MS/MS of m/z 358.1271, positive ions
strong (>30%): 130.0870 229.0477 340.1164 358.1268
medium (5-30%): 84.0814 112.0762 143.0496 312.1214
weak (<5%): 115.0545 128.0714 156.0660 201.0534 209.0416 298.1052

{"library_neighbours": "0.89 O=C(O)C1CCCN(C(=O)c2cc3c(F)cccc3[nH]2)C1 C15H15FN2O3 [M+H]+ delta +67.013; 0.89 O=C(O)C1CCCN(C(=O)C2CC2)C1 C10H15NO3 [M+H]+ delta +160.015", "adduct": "[M+H]+", "neutral_mass": "357.1188", "candidate_formulas": "C10H18F3N7O2S (+1.0 ppm), C15H23F4NS2 (-2.7 ppm), C17H18F3NO4 (+2.9 ppm); 76 CHNOPSFCl formulas within 10 ppm", "formula": "C17H18F3NO4", "precursor_ion": "C17H19F3NO4+", "smiles": "O=C(O)C1CCCN(C(=O)C2CC2c2ccccc2OC(F)(F)F)C1", "name": "1-{2-[2-(trifluoromethoxy)phenyl]cyclopropanecarbonyl}piperidine-3-carboxylic acid", "instrument": "Bruker timsTOF Pro 2", "collision_energy": "20 eV", "ccs": "173.3"}
